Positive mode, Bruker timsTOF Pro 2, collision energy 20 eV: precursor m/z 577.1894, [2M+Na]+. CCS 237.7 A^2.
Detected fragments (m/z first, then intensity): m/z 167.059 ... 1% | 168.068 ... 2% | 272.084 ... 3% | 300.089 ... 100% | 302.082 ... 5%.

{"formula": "C12H15N5OS", "groups": "amide; thioether; benzene ring", "smiles": "Cc1ccc(-n2nnnc2SC(C)C(N)=O)c(C)c1"}
